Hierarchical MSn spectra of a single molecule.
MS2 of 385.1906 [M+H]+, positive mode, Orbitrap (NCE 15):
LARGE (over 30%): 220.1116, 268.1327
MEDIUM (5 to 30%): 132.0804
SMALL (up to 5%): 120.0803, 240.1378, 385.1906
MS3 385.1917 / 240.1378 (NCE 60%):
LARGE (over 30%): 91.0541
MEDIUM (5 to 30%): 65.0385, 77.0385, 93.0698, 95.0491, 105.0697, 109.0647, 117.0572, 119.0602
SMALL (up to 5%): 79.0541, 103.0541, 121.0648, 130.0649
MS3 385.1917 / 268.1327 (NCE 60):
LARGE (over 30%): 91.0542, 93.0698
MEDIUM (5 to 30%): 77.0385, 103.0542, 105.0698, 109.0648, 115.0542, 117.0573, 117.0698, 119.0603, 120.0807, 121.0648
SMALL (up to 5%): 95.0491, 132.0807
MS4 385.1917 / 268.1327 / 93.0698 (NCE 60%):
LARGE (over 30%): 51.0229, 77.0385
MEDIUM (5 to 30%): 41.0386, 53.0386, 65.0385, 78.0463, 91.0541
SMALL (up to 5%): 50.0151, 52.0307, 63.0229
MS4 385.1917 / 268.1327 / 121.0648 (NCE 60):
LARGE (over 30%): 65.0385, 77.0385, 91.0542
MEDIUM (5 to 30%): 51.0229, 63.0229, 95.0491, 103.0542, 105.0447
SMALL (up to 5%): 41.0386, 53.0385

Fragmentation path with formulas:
C25H25N2O2+, minus C9H7NO gives C16H18NO+
C25H25N2O2+, minus C8H7N gives C17H18NO2+, minus C10H9NO2 gives C7H9+
C25H25N2O2+, minus C8H7N gives C17H18NO2+, minus C9H9NO gives C8H9O+
Formula	C25H24N2O2
Name	N-[2-(1H-indol-3-yl)-2-phenylethyl]-2-(4-methylphenoxy)acetamide
Smiles	Cc1ccc(OCC(=O)NCC(c2ccccc2)c2c[nH]c3ccccc23)cc1
